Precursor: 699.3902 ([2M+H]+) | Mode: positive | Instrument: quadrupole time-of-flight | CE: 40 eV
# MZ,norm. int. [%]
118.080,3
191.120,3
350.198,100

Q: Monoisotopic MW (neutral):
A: 349.1903
Q: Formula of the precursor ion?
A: C40H47N10O2+
Q: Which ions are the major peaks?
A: 350.198 C20H24N5O+
Q: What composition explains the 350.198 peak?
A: C20H24N5O+
Q: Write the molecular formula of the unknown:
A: C20H23N5O
Q: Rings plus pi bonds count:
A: 12
Q: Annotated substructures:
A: lactam, nitrile, pyridine
Q: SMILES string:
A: CCN1C(=O)CC(CNc2nc(C)cc(C)c2C#N)C1c1cccnc1
Q: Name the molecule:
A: 2-({[(2R,3S)-1-ethyl-5-oxo-2-(pyridin-3-yl)pyrrolidin-3-yl]methyl}amino)-4,6-dimethylpyridine-3-carbonitrile
